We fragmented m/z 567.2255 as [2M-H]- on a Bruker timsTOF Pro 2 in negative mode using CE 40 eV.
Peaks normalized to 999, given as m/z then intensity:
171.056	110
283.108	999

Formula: C16H16N2O3
Smiles: c12ccc(C(=O)NC3CCCC3C(=O)O)cc1cccn2
